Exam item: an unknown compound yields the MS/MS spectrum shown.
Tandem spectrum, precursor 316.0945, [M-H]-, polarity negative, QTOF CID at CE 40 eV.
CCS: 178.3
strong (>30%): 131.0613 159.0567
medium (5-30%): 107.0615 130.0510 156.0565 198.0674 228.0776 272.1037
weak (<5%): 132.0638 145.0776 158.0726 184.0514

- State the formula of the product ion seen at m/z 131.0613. C8H7N2-
- Losses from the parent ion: CO2 (carbon dioxide) to 272.1037
- Predicted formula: C15H15N3O5
- Equivalents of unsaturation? 10
- Substructure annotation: carboxylic acid; amide; pyridine; morpholine; pyrimidine
- Deduced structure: Cc1ccn2c(=O)c(C(=O)N3CCOC(C(=O)O)C3)cnc2c1
